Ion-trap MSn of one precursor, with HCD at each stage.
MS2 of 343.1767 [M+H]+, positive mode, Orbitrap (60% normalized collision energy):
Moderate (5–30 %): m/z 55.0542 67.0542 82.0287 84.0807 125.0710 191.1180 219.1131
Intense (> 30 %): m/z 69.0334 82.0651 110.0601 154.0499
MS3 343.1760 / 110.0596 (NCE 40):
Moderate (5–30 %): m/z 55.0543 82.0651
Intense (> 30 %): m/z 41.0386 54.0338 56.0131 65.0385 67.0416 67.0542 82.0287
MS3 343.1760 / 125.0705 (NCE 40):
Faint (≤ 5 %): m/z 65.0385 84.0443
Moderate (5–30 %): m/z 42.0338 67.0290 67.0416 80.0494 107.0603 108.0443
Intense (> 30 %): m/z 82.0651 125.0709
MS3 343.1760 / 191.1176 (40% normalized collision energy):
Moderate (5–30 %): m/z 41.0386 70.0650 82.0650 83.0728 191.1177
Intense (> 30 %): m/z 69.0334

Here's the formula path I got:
C18H23N4O3+, minus C12H15N3O2 gives C6H8NO+
C18H23N4O3+, minus C12H14N2O2 gives C6H9N2O+
C18H23N4O3+, minus C7H8N2O2 gives C11H15N2O+
1. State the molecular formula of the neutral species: C18H22N4O3
2. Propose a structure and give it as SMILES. Cc1cc(C)nc(OC2CCCN(C(=O)c3cc(C4CC4)on3)C2)n1
